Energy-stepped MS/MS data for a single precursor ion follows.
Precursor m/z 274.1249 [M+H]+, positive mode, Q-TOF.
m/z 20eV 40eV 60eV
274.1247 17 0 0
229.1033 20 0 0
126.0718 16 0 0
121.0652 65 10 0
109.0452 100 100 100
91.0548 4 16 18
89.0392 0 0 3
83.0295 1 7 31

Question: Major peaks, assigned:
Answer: 126.0718 C7H9FN+; 121.0652 C8H9O+; 109.0452 C7H6F+
Question: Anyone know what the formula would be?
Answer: C16H16FNO2
Question: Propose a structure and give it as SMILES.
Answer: c1(OC)ccccc1CC(=O)NCc1ccc(F)cc1
